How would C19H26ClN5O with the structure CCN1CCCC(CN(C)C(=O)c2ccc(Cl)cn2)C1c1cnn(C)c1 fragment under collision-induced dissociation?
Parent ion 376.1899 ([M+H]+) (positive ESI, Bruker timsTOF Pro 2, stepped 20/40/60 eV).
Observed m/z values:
206.1659 [100.0](C12H20N3+) 376.1911 [62.8](C19H27ClN5O+) 135.0923 [48.7](C8H11N2+) 111.9953 [44.6](C5H3ClN+) 95.0611 [36.8](C5H7N2+) 139.9904 [29.3](C6H3ClNO+) 303.1383 [28.4](C16H20ClN4+) 183.0326 [23.8](C8H8ClN2O+) 358.1805 [23.7](C19H25ClN5+) 192.1502 [21.4](C11H18N3+) 149.1078 [9.8](C9H13N2+) 124.1125 [9.8](C8H14N+) 331.1330 [8.7](C17H20ClN4O+) 161.1083 [7.8] 108.0813 [6.7](C7H10N+) 301.1225 [5.9](C16H18ClN4+) 94.0656 [5.0](C6H8N+) 120.0704 [4.9] 163.1233 [3.8](C10H15N2+) 119.0608 [3.0](C7H7N2+)
